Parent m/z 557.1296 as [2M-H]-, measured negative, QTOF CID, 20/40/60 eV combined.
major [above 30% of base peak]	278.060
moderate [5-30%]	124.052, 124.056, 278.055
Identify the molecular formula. C12H13N3O3S. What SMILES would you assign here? c1ccsc1C(CC(=O)O)NC(=O)c1ccnn1C. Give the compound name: 3-[(1-methyl-1H-pyrazol-5-yl)formamido]-3-(thiophen-2-yl)propanoic acid.
